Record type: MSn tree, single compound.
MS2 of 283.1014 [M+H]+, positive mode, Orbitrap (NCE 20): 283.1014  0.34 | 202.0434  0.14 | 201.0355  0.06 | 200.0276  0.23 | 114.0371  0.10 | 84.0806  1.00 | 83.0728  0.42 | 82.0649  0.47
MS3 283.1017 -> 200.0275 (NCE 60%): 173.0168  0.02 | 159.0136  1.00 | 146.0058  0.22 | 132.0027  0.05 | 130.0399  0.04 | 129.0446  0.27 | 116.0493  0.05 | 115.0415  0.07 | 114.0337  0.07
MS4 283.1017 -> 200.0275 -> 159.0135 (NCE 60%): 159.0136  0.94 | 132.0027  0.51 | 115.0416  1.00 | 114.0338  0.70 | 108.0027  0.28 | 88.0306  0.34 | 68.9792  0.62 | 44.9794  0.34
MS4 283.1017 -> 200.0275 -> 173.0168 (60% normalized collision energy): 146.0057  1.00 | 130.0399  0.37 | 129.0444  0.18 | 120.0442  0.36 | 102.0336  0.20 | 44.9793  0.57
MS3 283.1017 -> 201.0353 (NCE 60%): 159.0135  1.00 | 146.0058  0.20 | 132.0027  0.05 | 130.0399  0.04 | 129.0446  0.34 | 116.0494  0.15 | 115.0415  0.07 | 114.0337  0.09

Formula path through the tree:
C15H15N4S+ -(C5H9N)-> C10H6N3S+ -(CHN2)-> C9H5NS+
C15H15N4S+ -(C5H9N)-> C10H6N3S+ -(CHN)-> C9H5N2S+
C15H15N4S+ -(C5H8N)-> C10H7N3S+
Q: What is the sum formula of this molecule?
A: C15H14N4S
Q: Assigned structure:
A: s1cc(-c2ccc(C#N)cc2)nc1NN=C1CCCC1
Q: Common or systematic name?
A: Remodelin
